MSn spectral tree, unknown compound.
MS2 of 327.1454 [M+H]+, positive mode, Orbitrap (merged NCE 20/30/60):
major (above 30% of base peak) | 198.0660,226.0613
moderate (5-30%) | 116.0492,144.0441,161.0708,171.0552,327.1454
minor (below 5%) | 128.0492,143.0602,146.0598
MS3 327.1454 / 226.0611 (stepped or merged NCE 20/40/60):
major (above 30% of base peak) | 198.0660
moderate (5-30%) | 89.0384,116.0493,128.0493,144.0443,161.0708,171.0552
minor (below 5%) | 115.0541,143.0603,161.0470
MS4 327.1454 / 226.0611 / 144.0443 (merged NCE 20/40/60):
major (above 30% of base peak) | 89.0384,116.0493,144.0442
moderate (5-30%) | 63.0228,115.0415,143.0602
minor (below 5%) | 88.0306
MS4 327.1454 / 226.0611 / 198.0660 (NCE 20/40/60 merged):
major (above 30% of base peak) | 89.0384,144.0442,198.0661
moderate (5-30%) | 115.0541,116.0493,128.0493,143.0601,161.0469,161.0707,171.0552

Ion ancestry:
C17H19N4O3+, minus C5H11NO gives C12H8N3O2+, minus CO gives C11H8N3O+
{"formula": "C17H18N4O3", "smiles": "O=C(Cn1c(-c2nnco2)cc2ccccc21)NCC1CCCO1"}
